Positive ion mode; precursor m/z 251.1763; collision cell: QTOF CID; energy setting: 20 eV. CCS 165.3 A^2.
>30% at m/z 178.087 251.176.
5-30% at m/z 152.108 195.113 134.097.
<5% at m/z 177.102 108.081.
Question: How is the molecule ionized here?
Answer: [M+H]+
Question: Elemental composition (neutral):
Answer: C14H22N2O2
Question: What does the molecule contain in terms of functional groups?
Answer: amide; alcohol; aniline nitrogen; benzene ring
Question: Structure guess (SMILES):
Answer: CCC(C)NC(=O)c1ccc(NCCO)c(C)c1
